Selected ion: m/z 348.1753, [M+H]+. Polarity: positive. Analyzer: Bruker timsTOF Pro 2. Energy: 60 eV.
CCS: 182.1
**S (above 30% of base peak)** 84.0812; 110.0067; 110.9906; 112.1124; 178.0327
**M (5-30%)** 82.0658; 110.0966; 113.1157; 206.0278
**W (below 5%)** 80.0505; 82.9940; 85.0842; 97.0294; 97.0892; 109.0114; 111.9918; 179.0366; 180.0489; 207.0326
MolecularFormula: C18H25N3O2S. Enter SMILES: CCN1CCC(N(C)C(=O)Cc2nc(-c3ccsc3)oc2C)CC1.
